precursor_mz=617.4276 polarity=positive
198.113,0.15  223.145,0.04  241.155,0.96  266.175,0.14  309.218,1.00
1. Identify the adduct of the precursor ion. [2M+H]+
2. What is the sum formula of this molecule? C17H28N2O3
3. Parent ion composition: C34H57N4O6+
4. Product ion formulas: 309.218 C17H29N2O3+; 266.175 C15H24NO3+; 241.155 C12H21N2O3+; 223.145 C12H19N2O2+; 198.113 C10H16NO3+
5. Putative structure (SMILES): C1CCC(OCC2CCN(C(=O)C3CC(=O)N(C)C3)CC2)C1
6. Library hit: 4-{4-[(cyclopentyloxy)methyl]piperidine-1-carbonyl}-1-methylpyrrolidin-2-one
7. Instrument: Bruker timsTOF Pro 2
8. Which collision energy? 40 eV
9. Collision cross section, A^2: 258.5
